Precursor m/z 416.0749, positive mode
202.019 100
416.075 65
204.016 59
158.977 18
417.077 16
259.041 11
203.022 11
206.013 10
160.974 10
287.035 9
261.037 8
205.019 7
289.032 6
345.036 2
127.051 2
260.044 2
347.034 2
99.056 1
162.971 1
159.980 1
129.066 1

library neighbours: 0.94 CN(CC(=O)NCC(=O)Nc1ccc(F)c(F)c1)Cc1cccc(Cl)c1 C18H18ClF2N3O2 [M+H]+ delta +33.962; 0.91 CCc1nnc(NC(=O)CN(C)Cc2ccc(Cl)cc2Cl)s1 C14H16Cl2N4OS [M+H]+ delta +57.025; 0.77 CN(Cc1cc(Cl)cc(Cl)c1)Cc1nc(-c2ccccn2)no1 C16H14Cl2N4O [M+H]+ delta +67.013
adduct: [M+H]+
candidate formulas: C18H17Cl2F2N3O2 (+2.5 ppm), C12H15F6NO8 (-6.2 ppm), C9H18F4N5O5PS (-6.3 ppm), C11H15F6N3O5S (+9.5 ppm); 242 CHNOPSFCl formulas within 10 ppm
formula: C18H17Cl2F2N3O2
fragments: 287.035 C12H13Cl2N2O2+
smiles: CN(CC(=O)NCC(=O)Nc1ccc(F)c(F)c1)Cc1ccc(Cl)c(Cl)c1
name: 2-{[(3,4-dichlorophenyl)methyl](methyl)amino}-N-{[(3,4-difluorophenyl)carbamoyl]methyl}acetamide
instrument: Bruker timsTOF Pro 2
collision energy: 20 eV
ccs: 198.8
